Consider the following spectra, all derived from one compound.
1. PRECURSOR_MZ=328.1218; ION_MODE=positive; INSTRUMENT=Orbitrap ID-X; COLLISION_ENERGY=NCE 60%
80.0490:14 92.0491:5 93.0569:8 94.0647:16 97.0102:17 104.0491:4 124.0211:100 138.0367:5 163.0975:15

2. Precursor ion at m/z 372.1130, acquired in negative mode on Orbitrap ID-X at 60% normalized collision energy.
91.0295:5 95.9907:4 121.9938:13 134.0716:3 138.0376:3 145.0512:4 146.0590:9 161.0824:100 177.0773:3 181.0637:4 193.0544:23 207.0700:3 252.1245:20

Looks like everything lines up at 327.1145 from 328.1218 as [M+H]+, 327.1148 from 372.1130 as [M+HCOO]- neutral.
Elemental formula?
C16H17N5OS
Major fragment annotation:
from the [M+H]+ precursor, 163.0975 C8H11N4+; 138.0367 C7H8NS+; 94.0647 C6H8N+; 93.0569 C6H7N+; 92.0491 C6H6N+
In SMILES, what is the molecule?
CC(C)c1nnc2ccc(SCC(=O)Nc3ccccc3)nn12
